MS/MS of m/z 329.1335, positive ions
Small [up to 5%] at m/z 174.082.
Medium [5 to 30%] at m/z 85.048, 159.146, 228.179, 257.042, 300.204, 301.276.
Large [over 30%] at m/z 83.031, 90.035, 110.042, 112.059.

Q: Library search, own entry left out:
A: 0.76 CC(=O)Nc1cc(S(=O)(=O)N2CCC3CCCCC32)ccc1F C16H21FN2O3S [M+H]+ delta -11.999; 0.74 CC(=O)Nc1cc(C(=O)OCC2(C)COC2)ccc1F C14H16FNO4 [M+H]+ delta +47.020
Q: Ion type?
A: [M+H]+
Q: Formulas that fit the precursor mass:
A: C15H21FN2O3S (+1.6 ppm), C14H26ClFO3S (-4.0 ppm), C12H20ClF3N4O (-4.7 ppm); 59 CHNOPSFCl formulas within 10 ppm
Q: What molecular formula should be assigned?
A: C15H21FN2O3S
Q: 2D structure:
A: CC(=O)Nc1cc(S(=O)(=O)NCC2(C)CCCC2)ccc1F
Q: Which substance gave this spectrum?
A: N-(2-fluoro-5-{[(1-methylcyclopentyl)methyl]sulfamoyl}phenyl)acetamide
Q: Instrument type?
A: Bruker timsTOF Pro 2
Q: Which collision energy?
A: 60 eV
Q: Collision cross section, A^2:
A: 188.8
